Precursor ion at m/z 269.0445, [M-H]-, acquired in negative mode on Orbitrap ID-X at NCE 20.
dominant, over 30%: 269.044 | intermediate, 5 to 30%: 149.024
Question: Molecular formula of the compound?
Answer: C15H10O5
Question: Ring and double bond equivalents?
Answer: 11
Question: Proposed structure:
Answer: O=c1cc(-c2ccc(O)c(O)c2O)oc2ccccc12
Question: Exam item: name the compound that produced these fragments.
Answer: 2-D08
